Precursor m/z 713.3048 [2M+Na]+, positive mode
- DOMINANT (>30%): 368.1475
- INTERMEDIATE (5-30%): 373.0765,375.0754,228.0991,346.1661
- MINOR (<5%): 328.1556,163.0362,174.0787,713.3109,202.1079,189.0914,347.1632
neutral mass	345.1576
formula	C19H23NO5
rdbe	9
name	rac-(1R,3S)-3-[2-(2,3-dihydro-1,4-benzodioxin-5-yl)pyrrolidine-1-carbonyl]cyclopentane-1-carboxylic acid
smiles	O=C(O)C1CCC(C(=O)N2CCCC2c2cccc3c2OCCO3)C1
instrument	Bruker timsTOF Pro 2
collision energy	stepped 20/40/60 eV
ccs	260.9
